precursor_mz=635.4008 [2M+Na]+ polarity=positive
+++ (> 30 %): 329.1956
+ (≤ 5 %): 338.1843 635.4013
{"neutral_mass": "306.2056", "formula": "C16H26N4O2", "fragments": "329.1956 C16H26N4NaO2+", "instrument": "Bruker timsTOF Pro 2", "collision_energy": "20 eV", "ccs": "253.6"}
